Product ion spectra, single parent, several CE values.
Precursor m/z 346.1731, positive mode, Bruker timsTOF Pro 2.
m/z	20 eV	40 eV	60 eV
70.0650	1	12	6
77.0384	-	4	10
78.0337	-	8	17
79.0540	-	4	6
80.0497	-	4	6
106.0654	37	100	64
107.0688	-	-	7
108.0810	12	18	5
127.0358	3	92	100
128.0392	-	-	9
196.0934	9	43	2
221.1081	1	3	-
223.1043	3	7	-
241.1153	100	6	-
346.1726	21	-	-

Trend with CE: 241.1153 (C12H15F2N2O+) dominant early, 127.0358 (C7H5F2+) dominant late.
Q: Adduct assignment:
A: [M+H]+
Q: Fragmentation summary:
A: 241.1153 C12H15F2N2O+, 196.0934 C11H12F2N+, 127.0358 C7H5F2+, 108.0810 C7H10N+, 106.0654 C7H8N+, 78.0337 C5H4N+, 77.0384 C6H5+, 70.0650 C4H8N+
Q: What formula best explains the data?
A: C19H21F2N3O
Q: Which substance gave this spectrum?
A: 1-[(2,4-difluorophenyl)methyl]-3-{[1-(pyridin-3-yl)ethyl]amino}piperidin-2-one
Q: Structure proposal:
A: C(c1ccc(F)cc1F)N1CCCC(NC(C)c2cccnc2)C1=O
